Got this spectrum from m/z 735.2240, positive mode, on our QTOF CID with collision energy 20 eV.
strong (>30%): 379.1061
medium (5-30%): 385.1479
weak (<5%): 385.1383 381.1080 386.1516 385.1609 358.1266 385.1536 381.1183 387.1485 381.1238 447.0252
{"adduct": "[2M+Na]+", "formula": "C19H17FN2O4"}
